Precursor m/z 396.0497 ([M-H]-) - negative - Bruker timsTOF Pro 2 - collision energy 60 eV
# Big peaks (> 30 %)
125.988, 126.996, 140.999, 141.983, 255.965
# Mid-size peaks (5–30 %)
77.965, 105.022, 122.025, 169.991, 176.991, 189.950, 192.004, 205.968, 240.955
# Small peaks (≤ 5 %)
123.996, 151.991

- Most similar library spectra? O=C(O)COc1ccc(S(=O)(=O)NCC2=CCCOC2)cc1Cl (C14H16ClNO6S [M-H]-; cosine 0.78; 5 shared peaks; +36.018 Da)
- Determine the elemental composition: C15H18ClF2NO5S
- Substructure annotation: carboxylic acid; sulfonamide; benzene ring; piperidine; aryl chloride
- In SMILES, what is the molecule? O=C(O)CCC1CCN(S(=O)(=O)c2ccc(OC(F)F)c(Cl)c2)CC1
